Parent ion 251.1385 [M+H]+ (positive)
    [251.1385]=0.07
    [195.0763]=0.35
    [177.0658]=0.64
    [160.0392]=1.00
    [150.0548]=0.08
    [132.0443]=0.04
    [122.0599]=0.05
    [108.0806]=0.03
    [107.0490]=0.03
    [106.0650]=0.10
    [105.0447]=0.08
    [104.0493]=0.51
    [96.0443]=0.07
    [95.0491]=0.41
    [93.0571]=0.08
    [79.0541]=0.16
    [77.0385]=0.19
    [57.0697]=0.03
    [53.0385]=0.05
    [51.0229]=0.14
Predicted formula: C13H18N2O3
Identify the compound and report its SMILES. Cc1ccc(C(=O)O)cc1NC(=O)NC(C)(C)C
Which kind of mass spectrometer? Orbitrap ID-X, MSn scans merged into one pseudo-MS2
Collision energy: NCE 20/30/40/60 merged
